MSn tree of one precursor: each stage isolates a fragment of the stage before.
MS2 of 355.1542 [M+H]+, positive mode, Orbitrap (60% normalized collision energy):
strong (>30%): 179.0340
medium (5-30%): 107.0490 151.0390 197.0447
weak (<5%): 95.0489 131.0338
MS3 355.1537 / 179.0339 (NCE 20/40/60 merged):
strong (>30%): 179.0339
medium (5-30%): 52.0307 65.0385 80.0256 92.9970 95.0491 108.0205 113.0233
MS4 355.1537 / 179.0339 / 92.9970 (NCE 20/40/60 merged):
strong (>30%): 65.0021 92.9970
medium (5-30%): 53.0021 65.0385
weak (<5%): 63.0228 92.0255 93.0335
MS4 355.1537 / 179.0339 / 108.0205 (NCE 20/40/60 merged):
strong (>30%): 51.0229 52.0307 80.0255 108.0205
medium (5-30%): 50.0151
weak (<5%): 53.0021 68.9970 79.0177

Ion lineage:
C21H23O5+, minus C12H16O gives C9H7O4+, minus C3H3O2 gives C6H4O2+
{"formula": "C21H22O5", "class": "Phenylpropanoids and polyketides > Flavonoids > Flavans", "np_class": "Shikimates and Phenylpropanoids; Flavonoids", "smiles": "COc1cc(O)c(CC=C(C)C)c2c1C(=O)CC(c1ccc(O)cc1)O2", "name": "Isoxanthohumol(Sophora)", "main_genus": "Humulus"}
